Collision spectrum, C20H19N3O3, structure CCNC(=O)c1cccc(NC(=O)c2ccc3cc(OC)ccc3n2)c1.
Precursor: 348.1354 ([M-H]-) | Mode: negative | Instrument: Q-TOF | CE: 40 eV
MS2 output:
[(348.1349 0.02)|(189.0670 0.32)|(143.0375 1.00)|(142.0296 0.19)|(118.0305 0.77)|(117.0213 0.07)|(115.0431 0.24)|(114.0347 0.21)|(92.0513 0.04)]
Collision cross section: 197.4
